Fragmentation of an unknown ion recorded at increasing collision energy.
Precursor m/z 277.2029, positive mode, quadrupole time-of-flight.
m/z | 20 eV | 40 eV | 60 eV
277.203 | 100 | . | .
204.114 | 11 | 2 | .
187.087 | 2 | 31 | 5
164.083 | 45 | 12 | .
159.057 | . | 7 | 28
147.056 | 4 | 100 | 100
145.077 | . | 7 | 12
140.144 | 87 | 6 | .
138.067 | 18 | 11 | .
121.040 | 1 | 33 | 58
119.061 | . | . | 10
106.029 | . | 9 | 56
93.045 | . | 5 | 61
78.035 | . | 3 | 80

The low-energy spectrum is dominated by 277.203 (C15H25N4O+), the high-energy spectrum by 147.056 (C8H7N2O+).
- Ionized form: [M+H]+
- Which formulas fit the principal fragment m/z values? 204.114 C11H14N3O+, 187.087 C11H11N2O+, 164.083 C8H10N3O+, 159.057 C9H7N2O+, 147.056 C8H7N2O+, 145.077 C9H9N2+, 140.144 C9H18N+, 138.067 C6H8N3O+
- Which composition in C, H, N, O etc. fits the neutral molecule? C15H24N4O
- Structure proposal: C1C(Nc2ncccc2C(N)=O)CC(C)(C)NC1(C)C
